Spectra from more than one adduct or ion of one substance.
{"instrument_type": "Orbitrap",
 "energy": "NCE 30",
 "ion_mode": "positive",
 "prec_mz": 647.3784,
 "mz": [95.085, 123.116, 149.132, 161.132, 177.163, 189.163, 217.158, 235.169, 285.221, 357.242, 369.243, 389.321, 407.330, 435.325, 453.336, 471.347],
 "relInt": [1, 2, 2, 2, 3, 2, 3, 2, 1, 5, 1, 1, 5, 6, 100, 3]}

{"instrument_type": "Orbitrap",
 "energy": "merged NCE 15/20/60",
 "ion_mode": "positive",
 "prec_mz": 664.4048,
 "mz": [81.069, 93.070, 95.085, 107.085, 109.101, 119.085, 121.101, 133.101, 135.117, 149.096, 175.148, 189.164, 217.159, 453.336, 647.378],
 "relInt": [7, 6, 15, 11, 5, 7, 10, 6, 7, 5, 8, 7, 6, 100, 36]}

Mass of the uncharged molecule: 646.3711 from 647.3784 as [M+H]+; 646.3710 from 664.4048 as [M+NH4]+.
{"formula": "C36H54O10", "fragments": "from the [M+H]+ precursor, 453.336 C30H45O3+, 435.325 C30H43O2+, 407.330 C29H43O+, 357.242 C23H33O3+", "class": "Prenol lipids", "smiles": "C(=O)(O)C1(C)CCC2(C)CCC3(C)C(=CC(=O)C4C5(C)CCC(OC6OC(C(=O)O)C(O)C(O)C6O)C(C)(C)C5CCC43C)C2C1", "name": "Monoglucuronylglycyrrhetinic acid", "reported_from": "Glycyrrhiza uralensis, Glycyrrhiza inflata, among others"}
